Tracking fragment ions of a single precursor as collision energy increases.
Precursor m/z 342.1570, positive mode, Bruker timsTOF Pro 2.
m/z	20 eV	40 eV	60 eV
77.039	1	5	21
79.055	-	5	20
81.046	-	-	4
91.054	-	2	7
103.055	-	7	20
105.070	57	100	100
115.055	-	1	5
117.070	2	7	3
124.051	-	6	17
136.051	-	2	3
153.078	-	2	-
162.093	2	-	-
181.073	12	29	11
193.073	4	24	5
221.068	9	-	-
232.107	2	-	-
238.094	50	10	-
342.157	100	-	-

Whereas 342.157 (C17H20N5O3+) is the most intense fragment under gentle conditions, 105.070 (C8H9+) prevails under harsh ones.
Q: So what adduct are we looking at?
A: [M+H]+
Q: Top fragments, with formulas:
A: 238.094 C9H12N5O3+; 193.073 C8H9N4O2+; 181.073 C7H9N4O2+; 105.070 C8H9+; 103.055 C8H7+; 79.055 C6H7+; 77.039 C6H5+
Q: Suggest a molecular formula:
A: C17H19N5O3
Q: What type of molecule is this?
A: Organoheterocyclic compounds > Imidazopyrimidines
Q: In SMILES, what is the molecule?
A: CC(NC(=O)Cn1cnc2c1c(=O)n(C)c(=O)n2C)c1ccccc1
Q: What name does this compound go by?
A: 2-(1,3-dimethyl-2,6-dioxo-2,3,6,7-tetrahydro-1H-purin-7-yl)-N-(1-phenylethyl)acetamide
